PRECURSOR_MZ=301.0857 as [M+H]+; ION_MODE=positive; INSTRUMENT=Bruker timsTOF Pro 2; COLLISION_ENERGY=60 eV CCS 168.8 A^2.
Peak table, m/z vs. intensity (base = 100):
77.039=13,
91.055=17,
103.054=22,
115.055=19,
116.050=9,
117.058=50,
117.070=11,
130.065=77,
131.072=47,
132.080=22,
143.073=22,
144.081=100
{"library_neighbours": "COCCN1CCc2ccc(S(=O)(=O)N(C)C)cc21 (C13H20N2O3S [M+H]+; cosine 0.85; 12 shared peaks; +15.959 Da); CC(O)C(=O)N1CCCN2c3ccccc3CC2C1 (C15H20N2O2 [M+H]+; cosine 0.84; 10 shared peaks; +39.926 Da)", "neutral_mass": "300.0780", "formula": "C12H16N2O5S", "fragments": "144.081 C10H10N+; 143.073 C10H9N+; 131.072 C6H11O3+; 130.065 C9H8N+; 117.058 C8H7N+", "diagnostic_ions": "91.055 = benzyl/tropylium, 77.039 = phenyl", "smiles": "NS(=O)(=O)c1ccc2c(c1)N(CCOCC(=O)O)CC2"}
